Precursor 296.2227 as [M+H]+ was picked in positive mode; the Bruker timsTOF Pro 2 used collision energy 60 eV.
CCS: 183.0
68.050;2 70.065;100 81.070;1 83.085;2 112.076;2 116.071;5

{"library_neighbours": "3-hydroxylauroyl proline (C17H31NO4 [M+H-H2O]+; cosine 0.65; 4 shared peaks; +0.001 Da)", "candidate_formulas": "C14H30FNO4 (-1.6 ppm), C17H29NO3 (+2.3 ppm), C15H26FN5 (-6.1 ppm), C10H26FN7O2 (+7.5 ppm); 9 CHNOPSFCl formulas within 10 ppm", "formula": "C17H29NO3", "fragments": "116.071 C5H10NO2+; 70.065 C4H8N+", "groups": "ester; amide; pyrrolidine", "smiles": "CC(=O)N1CCCC1C(=O)OC1CCC(C(C)(C)C)CC1", "name": "4-tert-butylcyclohexyl 1-acetylpyrrolidine-2-carboxylate"}
